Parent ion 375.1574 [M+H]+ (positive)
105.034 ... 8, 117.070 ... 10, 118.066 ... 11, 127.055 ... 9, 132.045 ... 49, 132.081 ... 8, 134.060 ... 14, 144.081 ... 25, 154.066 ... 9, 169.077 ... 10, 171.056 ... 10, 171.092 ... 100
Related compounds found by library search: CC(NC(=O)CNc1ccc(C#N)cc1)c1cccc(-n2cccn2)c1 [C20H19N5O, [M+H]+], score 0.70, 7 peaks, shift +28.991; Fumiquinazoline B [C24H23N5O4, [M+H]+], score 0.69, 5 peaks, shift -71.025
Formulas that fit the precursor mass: C17H19FN6O3 (-0.4 ppm), C17H24F6S (-0.4 ppm), C19H22F4O3 (-1.0 ppm), C20H18N6O2 (+2.7 ppm), C17H22ClF3N4 (+4.3 ppm); 102 CHNOPSFCl formulas within 10 ppm
Formula: C20H18N6O2
Exercise: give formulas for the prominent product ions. 171.092 C11H11N2+; 144.081 C10H10N+; 134.060 C8H8NO+; 132.045 C8H6NO+; 118.066 C8H8N+
Which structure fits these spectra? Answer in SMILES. O=C(Cn1nnc2ccccc2c1=O)NCc1ccccc1Cn1cccn1
Instrument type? Bruker timsTOF Pro 2
Collision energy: 40 eV
CCS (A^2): 181.7
